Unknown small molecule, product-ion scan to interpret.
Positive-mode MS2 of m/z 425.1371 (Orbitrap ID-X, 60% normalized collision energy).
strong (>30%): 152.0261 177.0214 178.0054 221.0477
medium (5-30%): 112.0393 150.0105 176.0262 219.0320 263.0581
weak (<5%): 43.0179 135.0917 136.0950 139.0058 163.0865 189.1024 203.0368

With [M+H]+ as the ion type, we get M = 425.1371 - 1.0073 = 424.1298.
118 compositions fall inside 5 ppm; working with C22H21ClN4O3 (-0.9 ppm; RDBE 14).
Breaking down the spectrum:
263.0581 C13H12ClN2O2+, loss of C9H10N2O
221.0477 C11H10ClN2O+, loss of C11H12N2O2
219.0320 C11H8ClN2O+, loss of C11H14N2O2
178.0054 C9H5ClNO+, loss of C13H17N3O2
177.0214 C9H6ClN2+, loss of C13H16N2O3
176.0262 C10H7ClN+, loss of C12H15N3O3
152.0261 C8H7ClN+, loss of C14H15N3O3
150.0105 C8H5ClN+, loss of C14H17N3O3
112.0393 C5H6NO2+, loss of C17H16ClN3O
Record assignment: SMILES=Cc1nn(CCNC(=O)c2c(-c3ccccc3Cl)noc2C)c(C)c1-c1ccco1; formula=C22H21ClN4O3
